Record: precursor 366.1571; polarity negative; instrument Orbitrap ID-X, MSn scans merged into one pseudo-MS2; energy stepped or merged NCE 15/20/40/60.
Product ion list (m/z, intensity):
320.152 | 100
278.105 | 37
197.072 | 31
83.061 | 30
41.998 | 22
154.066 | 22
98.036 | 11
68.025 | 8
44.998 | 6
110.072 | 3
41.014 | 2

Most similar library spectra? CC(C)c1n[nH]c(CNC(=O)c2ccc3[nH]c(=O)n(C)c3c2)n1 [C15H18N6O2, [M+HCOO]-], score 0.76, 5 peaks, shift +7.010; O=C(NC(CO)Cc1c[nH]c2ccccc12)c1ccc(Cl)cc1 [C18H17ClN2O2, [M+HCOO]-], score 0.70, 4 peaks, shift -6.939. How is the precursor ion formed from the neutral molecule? [M+HCOO]-. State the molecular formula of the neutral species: C18H19N5O. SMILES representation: CC(C)n1ncnc1CNC(=O)c1cncc(-c2ccccc2)c1.
